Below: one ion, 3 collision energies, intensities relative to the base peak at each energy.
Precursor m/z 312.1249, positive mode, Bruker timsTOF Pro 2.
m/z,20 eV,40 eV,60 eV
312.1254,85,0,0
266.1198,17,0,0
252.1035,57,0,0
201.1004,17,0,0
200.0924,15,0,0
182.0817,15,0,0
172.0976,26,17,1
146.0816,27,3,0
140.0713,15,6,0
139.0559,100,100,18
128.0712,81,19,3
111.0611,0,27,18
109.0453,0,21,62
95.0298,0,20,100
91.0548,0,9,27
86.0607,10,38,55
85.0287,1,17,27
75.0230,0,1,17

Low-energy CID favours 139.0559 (C8H8FO+), whereas high-energy CID favours 95.0298 (C6H4F+).
{"adduct": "[M+H]+", "fragments": "266.1198 C14H17FNO3+; 252.1035 C13H15FNO3+; 201.1004 C9H15NO4+; 182.0817 C9H12NO3+; 172.0976 C8H14NO3+; 146.0816 C6H12NO3+; 139.0559 C8H8FO+; 128.0712 C6H10NO2+", "formula": "C15H18FNO5", "smiles": "O(c1cccc(F)c1)C(C)C(=O)N1CCOC(CC(=O)O)C1"}
